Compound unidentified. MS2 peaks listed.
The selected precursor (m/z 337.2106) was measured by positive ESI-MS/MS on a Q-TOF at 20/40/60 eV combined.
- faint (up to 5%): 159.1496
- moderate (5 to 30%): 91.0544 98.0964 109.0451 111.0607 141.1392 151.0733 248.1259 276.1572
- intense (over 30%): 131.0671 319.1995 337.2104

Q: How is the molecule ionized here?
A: [M+H]+
Q: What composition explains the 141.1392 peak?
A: C8H17N2+
Q: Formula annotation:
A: C16H27F3N2O2
Q: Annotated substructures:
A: amide; alcohol; tertiary amine; piperazine; trifluoromethyl
Q: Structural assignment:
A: CC(C)(O)CN1CCN(C(=O)C2CCCC(C(F)(F)F)C2)CC1
Q: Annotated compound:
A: 2-methyl-1-{4-[3-(trifluoromethyl)cyclohexanecarbonyl]piperazin-1-yl}propan-2-ol
